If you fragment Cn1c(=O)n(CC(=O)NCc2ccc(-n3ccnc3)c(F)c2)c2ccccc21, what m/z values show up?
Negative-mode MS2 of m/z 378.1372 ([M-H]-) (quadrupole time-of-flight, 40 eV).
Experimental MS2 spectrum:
+++ 30-100%: 147.0569 | ++ 5-30%: 132.0333 131.0603 161.0506 | + 0-5%: 186.0460
Collision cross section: 192.5
